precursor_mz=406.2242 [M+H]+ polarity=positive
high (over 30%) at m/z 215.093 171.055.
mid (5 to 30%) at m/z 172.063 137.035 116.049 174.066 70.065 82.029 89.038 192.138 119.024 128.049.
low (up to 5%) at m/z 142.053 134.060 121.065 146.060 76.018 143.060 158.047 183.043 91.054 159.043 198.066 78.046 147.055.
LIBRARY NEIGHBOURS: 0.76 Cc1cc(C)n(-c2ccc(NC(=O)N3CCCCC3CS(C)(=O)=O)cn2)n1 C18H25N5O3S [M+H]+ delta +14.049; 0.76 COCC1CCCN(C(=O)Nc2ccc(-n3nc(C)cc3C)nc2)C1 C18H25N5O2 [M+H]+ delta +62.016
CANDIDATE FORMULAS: C23H27N5O2 (+1.1 ppm), C19H36Cl2F3N (-1.9 ppm), C15H31F4N5OS (-4.0 ppm), C20H33F2NO3S (+4.9 ppm); 34 CHNOPSFCl formulas within 5 ppm
FORMULA: C23H27N5O2
FRAGMENTS: 215.093 C11H11N4O+; 192.138 C12H18NO+; 174.066 C9H8N3O+; 172.063 C10H8N2O+; 171.055 C10H7N2O+; 89.038 C7H5+; 82.029 C4H4NO+; 70.065 C4H8N+
DIAGNOSTIC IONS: 70.065 = pyrrolinium (proline/pyrrolidine immonium)
GROUPS: methoxy; urea; benzene ring; pyridine; pyrrolidine; pyrazole
SMILES: COc1cccc(CC2CCCN2C(=O)Nc2ccc(-n3nc(C)cc3C)nc2)c1
INSTRUMENT: Orbitrap ID-X, MSn scans merged into one pseudo-MS2
COLLISION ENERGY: stepped or merged NCE 20/30/40/60
